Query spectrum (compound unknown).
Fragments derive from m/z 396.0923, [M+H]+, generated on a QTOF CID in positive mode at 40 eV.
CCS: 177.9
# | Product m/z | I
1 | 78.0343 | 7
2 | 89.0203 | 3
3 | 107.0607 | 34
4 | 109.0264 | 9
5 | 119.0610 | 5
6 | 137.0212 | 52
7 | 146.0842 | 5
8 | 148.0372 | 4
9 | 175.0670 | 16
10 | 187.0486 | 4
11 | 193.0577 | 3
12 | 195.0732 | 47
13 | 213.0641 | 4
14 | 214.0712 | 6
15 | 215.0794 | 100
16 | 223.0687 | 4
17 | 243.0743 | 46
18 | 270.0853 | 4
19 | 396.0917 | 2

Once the [M+H]+ adduct is accounted for, M = 396.0923 - 1.0073 = 395.0850 Da.
Accurate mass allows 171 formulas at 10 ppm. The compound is C16H12F3N5O4 (+2.2 ppm, 12 rings plus double bonds).
Given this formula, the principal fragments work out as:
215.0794 C10H10F3N2+, loss of C6H3N3O4
213.0641 C10H8F3N2+, loss of C6H5N3O4
195.0732 C10H9F2N2+, loss of C6H4FN3O4
175.0670 C10H8FN2+, loss of C6H5F2N3O4
109.0264 C4H4F3+, loss of C12H9N5O4
107.0607 C6H7N2+, loss of C10H6F3N3O4
78.0343 C5H4N+, loss of C11H9F3N4O4
Assign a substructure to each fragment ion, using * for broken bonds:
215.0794 *C1(C(F)(F)F)CCN(c2ccccn2)C1
213.0641 *C1(C(F)(F)F)CCN(c2ccccn2)C1
78.0343 *c1ccccn1
Confirmed: O=[N+]([O-])c1ccc(-c2noc(C3(C(F)(F)F)CCN(c4ccccn4)C3)n2)o1 (C16H12F3N5O4).
